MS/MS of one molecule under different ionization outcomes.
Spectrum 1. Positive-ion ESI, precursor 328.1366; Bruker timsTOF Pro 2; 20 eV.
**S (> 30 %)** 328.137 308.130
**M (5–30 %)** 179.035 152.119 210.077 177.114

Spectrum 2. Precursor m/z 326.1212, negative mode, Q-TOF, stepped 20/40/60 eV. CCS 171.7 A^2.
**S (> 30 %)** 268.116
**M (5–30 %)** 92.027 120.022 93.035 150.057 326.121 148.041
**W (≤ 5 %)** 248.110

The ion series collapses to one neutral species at 327.1293 from 328.1366 as [M+H]+, 327.1285 from 326.1212 as [M-H]-.
Suggest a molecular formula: C16H19F2NO4. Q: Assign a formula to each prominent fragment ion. from the [M+H]+ precursor, 308.130 C16H19FNO4+; 210.077 C10H12NO4+; 179.035 C9H7O4+. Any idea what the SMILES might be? CN(C(=O)c1ccc(OCC(=O)O)cc1)C1CCC(F)(F)CC1.
